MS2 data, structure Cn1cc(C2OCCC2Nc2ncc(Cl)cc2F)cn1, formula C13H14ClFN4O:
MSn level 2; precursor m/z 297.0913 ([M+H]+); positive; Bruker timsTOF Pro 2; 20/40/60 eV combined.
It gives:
(95.061, 32) | (121.077, 13) | (129.986, 24) = C5H2ClFN+ | (133.077, 29) = C8H9N2+ | (147.013, 15) = C5H5ClFN2+ | (151.087, 22) = C8H11N2O+ | (159.013, 36) = C6H5ClFN2+ | (187.008, 13) = C7H5ClFN2O+ | (215.039, 34) = C9H9ClFN2O+ | (267.082, 46) = C12H13ClFN4+ | (279.082, 100) = C13H13ClFN4+ | (297.092, 39) = C13H15ClFN4O+
